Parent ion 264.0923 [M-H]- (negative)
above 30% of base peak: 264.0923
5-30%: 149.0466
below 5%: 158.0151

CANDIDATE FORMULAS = C11H15N5OS (-0.6 ppm), C10H17ClFN3O2 (+0.9 ppm), C11H21ClNO2P (-1.0 ppm), C8H13F2N5O3 (+3.5 ppm), C8H16FN5O2S (-4.9 ppm); 9 CHNOPSFCl formulas within 5 ppm
FORMULA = C11H15N5OS
SMILES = CC(C)Cc1nnc(NC(=O)c2ccnn2C)s1
INSTRUMENT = Orbitrap ID-X
COLLISION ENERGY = 20% (normalized)
